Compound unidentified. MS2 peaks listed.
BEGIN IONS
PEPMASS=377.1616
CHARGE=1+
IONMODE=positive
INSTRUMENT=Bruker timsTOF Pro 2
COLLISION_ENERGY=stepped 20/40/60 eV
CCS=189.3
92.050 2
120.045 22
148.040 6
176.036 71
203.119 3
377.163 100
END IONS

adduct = [M+H]+
formula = C21H20N4O3
smiles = Cc1cc(C)cc(-n2nc(C)cc2NC(=O)c2cccc3c2oc(=O)n3C)c1
